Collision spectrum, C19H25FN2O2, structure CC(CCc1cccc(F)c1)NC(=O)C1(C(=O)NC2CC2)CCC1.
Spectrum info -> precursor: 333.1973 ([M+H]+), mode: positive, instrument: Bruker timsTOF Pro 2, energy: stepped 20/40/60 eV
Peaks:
333.1981 244
315.1871 123
276.1402 496
248.1449 999
194.0980 39
166.0865 44
165.1029 91
151.0921 192
149.0769 69
138.0919 28
138.0556 201
110.0606 58
109.0453 874
98.0606 275
83.0295 29
82.0655 33
CCS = 173.0
